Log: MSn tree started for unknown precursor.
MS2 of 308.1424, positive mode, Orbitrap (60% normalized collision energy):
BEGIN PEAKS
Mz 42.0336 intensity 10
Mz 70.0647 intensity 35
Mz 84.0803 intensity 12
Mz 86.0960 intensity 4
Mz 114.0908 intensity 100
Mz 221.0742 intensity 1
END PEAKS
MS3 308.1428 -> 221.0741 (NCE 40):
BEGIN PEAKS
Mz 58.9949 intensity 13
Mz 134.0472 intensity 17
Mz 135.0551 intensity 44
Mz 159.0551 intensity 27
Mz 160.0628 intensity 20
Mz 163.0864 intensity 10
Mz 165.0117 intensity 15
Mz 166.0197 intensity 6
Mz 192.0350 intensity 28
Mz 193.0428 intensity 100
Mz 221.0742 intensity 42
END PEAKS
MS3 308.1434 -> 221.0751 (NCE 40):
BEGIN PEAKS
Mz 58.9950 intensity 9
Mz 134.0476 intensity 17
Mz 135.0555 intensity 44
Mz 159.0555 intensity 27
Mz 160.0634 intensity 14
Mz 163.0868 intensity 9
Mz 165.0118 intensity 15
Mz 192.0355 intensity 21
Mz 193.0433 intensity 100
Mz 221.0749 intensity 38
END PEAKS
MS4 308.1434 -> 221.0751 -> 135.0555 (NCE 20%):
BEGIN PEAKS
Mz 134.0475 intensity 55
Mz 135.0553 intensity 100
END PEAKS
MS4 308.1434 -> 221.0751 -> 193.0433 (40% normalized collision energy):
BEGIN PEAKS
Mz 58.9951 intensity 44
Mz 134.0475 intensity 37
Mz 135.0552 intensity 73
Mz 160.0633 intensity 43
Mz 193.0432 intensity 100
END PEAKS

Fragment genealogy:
C15H22N3O2S+ -(C4H9NO)-> C11H13N2OS+ -(C4H6S)-> C7H7N2O+
C15H22N3O2S+ -(C4H9NO)-> C11H13N2OS+ -(C2H4)-> C9H9N2OS+
1. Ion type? [M+H]+
2. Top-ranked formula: C15H21N3O2S
3. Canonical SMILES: CCOc1ccc2nc(SCCN3CCOCC3)[nH]c2c1
4. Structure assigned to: Fabomotizole
